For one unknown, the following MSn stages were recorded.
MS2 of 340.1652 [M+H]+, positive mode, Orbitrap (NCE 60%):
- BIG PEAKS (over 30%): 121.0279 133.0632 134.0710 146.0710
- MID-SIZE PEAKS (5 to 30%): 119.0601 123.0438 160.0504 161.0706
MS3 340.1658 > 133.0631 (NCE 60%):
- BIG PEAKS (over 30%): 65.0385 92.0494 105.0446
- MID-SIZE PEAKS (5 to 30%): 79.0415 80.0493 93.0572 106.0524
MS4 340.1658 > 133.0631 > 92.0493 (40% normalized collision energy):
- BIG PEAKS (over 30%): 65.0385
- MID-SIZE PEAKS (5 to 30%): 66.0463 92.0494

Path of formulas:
C19H22N3O3+ -(C12H15O3)-> C7H7N3+ -(CHN2)-> C6H6N+
{"formula": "C19H21N3O3", "smiles": "CCCCOc1cccc(OCC(=O)Nc2nc3ccccc3[nH]2)c1", "name": "N-(1H-benzimidazol-2-yl)-2-(3-butoxyphenoxy)acetamide"}
